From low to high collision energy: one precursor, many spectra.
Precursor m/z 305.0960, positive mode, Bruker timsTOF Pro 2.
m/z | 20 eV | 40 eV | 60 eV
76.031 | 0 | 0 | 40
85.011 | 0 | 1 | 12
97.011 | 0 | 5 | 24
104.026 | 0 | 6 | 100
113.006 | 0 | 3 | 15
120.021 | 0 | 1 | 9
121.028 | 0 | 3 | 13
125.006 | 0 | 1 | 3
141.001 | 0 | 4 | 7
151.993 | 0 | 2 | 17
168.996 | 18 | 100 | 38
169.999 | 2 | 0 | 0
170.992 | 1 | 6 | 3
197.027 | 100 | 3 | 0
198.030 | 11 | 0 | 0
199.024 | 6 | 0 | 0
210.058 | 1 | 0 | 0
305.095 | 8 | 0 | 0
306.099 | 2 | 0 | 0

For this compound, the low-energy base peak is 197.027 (C9H9O3S+) and the high-energy base peak is 104.026 (C7H4O+).
ADDUCT	[M+H]+
FRAGMENTS	197.027 C9H9O3S+; 168.996 C7H5O3S+; 151.993 C7H4O2S+; 113.006 C5H5OS+; 104.026 C7H4O+; 97.011 C5H5S+; 76.031 C6H4+
FORMULA	C15H16N2O3S
SMILES	CCS(=O)(=O)c1ccccc1C(=O)N(C)c1ccccn1
NAME	2-(ethanesulfonyl)-N-methyl-N-(pyridin-2-yl)benzamide
